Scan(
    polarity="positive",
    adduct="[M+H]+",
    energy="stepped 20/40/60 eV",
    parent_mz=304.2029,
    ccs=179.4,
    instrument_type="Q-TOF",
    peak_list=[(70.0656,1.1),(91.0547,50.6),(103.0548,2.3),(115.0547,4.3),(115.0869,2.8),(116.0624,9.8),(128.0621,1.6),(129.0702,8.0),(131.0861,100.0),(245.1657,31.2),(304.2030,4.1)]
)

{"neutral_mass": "303.1947", "precursor_ion": "C17H26N3O2+", "fragments": "245.1657 C15H21N2O+; 131.0861 C10H11+; 129.0702 C10H9+; 116.0624 C9H8+; 115.0547 C9H7+; 91.0547 C7H7+", "diagnostic_ions": "91.0547 = benzyl/tropylium", "formula": "C17H25N3O2", "rdbe": "7", "groups": "amide; secondary amine; benzene ring", "smiles": "CC(C)(CC(N)=O)NCC(=O)NC(c1ccccc1)C1CC1"}
